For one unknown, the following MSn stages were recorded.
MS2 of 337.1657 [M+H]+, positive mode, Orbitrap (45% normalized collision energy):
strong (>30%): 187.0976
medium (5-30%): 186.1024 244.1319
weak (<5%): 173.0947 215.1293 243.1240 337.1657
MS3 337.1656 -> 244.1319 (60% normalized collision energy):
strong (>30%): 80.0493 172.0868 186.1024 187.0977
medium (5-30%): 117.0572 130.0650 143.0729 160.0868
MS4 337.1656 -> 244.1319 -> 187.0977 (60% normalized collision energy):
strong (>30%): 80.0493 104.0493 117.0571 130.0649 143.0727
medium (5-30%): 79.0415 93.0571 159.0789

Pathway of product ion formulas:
C19H21N4O2+ -(C6H5O)-> C13H16N4O+ -(C3H5O)-> C10H11N4+
formula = C19H20N4O2
smiles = c1(-c2cc(CNC(=O)C(C)Oc3ccccc3)n(C)n2)ccncc1
